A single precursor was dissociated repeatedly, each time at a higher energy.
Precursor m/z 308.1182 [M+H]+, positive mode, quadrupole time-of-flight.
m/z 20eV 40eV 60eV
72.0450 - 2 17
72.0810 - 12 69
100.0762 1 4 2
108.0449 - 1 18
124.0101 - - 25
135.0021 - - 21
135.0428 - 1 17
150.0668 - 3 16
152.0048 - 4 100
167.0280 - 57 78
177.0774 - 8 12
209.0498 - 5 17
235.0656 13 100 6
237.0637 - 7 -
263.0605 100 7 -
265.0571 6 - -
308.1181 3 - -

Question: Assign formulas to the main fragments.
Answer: 263.0605 C11H11N4O2S+, 235.0656 C10H11N4OS+, 209.0498 C8H9N4OS+, 177.0774 C8H9N4O+, 108.0449 C6H6NO+, 72.0810 C4H10N+, 72.0450 C3H6NO+
Question: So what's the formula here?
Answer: C13H17N5O2S
Question: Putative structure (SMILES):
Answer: c1(SC(C)C(=O)N(C)C)nncn1-c1ccc(OC)nc1
